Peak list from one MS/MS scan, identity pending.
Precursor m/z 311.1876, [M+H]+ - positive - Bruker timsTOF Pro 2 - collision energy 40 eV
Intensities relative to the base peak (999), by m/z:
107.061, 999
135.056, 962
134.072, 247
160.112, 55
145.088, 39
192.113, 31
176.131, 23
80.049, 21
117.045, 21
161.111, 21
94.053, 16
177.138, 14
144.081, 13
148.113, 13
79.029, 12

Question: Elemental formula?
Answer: C18H22N4O
Question: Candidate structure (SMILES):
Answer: CC1CN(C)c2ccccc2CN1C(=O)CCc1ncccn1
